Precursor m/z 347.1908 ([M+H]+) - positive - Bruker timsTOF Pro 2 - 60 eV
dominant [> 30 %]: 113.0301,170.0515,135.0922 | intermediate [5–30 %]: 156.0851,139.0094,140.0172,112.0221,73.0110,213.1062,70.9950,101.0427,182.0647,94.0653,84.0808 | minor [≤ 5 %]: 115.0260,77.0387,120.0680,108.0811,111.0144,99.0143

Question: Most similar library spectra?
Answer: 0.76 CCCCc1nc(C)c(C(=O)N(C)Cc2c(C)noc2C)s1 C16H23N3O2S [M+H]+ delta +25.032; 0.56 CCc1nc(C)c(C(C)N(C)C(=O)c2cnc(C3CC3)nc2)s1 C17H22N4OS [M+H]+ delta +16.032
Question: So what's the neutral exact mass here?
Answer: 346.1827
Question: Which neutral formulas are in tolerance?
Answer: C18H32ClO2P (+2.0 ppm), C18H26N4OS (+2.3 ppm), C17H28ClFN2O2 (+3.4 ppm), C10H25ClF2N8O (+7.9 ppm), C17H25F3N2O2 (-9.5 ppm); 38 CHNOPSFCl formulas within 10 ppm
Question: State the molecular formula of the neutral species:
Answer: C18H26N4OS
Question: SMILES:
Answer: C1(N(C)C(=O)c2sc(CC(C)C)nc2C)CCCc2c1cnn2C
